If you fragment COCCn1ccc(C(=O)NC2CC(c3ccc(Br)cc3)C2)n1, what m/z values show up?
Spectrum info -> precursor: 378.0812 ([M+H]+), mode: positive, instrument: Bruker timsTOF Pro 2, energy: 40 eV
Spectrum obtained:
tall, 30-100%:
130.0785 [C10H10+],153.0665 [C7H9N2O2+]
medium, 5-30%:
95.0250 [C4H3N2O+],115.0548 [C9H7+],128.0626 [C10H8+],129.0708 [C10H9+]
CCS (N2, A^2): 193.5
